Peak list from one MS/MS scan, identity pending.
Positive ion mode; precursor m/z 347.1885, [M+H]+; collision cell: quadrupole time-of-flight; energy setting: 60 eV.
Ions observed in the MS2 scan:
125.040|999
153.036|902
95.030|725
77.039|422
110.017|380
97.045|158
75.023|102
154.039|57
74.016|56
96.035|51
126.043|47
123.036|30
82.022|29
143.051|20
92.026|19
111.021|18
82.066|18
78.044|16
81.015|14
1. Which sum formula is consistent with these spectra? C18H23FN4O2
2. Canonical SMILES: COc1cc(C(=O)N2CCC(c3nncn3C(C)C)CC2)ccc1F
